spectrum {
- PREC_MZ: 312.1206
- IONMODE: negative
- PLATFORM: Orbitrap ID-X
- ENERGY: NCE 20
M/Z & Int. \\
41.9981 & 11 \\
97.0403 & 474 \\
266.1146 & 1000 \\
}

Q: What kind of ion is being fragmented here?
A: [M+HCOO]-
Q: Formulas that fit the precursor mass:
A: C12H17N3O4 (+1.8 ppm), C10H19F2N3OS (+2.6 ppm), C13H13N7 (-3.2 ppm), C10H22NO5P (-4.4 ppm); 7 CHNOPSFCl formulas within 5 ppm
Q: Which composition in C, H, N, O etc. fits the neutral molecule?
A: C12H17N3O4
Q: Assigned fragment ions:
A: 266.1146 C12H16N3O4-, 97.0403 C4H5N2O-
Q: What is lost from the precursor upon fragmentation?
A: CH2O2 (formic acid from the adduct) to 266.1146
Q: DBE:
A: 6
Q: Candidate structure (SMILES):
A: Cc1cc(NC(=O)NCC2CC3COCC3O2)on1
